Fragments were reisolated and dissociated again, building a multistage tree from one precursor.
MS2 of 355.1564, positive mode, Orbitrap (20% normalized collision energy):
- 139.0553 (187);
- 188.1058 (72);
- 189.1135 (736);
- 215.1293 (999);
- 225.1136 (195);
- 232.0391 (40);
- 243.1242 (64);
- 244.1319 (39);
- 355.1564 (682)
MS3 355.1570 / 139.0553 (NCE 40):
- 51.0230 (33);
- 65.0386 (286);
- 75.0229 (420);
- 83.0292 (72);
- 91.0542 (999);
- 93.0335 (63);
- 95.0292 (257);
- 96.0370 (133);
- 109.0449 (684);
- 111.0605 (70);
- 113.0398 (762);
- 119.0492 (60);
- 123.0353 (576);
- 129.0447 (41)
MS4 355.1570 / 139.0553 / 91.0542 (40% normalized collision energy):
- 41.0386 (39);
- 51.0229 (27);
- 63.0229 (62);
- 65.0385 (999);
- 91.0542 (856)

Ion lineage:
C19H20FN4O2+, minus C11H12N4O gives C8H8FO+, minus CHFO gives C7H7+
ADDUCT: [M+H]+
FORMULA: C19H19FN4O2
SMILES: n1[nH]c(CC)nc1-c1ccccc1NC(=O)C(C)Oc1ccccc1F
